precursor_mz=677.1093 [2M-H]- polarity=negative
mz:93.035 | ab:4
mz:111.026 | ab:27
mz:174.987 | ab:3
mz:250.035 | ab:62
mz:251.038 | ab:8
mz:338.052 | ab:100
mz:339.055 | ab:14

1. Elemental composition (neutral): C15H14FNO5S
2. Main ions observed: 250.035 C12H9FNO2S-
3. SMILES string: c1(C(=O)O)cc(F)cc(S(=O)(=O)N(CCO)c2ccccc2)c1
4. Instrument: Bruker timsTOF Pro 2
5. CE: 20/40/60 eV combined
6. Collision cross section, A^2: 239.4
